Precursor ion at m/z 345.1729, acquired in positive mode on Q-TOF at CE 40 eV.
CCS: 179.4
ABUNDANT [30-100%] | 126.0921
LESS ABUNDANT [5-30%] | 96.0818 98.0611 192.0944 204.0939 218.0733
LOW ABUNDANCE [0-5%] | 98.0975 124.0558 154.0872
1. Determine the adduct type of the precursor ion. [M+H]+
2. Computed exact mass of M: 344.1649
3. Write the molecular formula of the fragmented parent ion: C18H22FN4O2+
4. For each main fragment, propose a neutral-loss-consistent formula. 218.0733 C11H9FN3O+, 192.0944 C10H11FN3+, 126.0921 C7H12NO+, 98.0611 C5H8NO+, 96.0818 C6H10N+
5. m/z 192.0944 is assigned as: C10H11FN3+
6. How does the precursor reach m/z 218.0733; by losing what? C7H13NO
7. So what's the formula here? C18H21FN4O2
8. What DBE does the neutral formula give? 10
9. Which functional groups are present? amide, tertiary amine, benzene ring, morpholine, pyrazole, aryl fluoride
10. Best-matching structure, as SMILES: c1(-n2nc(C)cc2NC(=O)CN2CCOCC23CC3)ccc(F)cc1
11. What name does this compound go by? N-[1-(4-fluorophenyl)-3-methyl-1H-pyrazol-5-yl]-2-{7-oxa-4-azaspiro[2.5]octan-4-yl}acetamide
